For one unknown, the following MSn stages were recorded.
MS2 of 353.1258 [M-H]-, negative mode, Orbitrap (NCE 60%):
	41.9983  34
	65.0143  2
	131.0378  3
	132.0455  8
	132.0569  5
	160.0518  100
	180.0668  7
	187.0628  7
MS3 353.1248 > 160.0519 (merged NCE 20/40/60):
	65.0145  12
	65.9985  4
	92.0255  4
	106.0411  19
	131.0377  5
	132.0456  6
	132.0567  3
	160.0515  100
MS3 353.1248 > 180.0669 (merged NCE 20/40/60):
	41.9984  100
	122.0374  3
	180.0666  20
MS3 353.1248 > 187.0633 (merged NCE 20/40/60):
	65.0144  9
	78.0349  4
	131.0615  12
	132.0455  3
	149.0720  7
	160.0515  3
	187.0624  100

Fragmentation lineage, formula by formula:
C18H17N4O4- -(C10H11NO3)-> C8H6N3O-
C18H17N4O4- -(C9H7N3O)-> C9H10NO3-
C18H17N4O4- -(C9H10O3)-> C9H7N4O-
1. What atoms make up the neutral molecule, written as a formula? C18H18N4O4
2. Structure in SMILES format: c1c(OC)cc(OC)cc1C(=O)N1CCc2nc3cc[nH]n3c(=O)c2C1
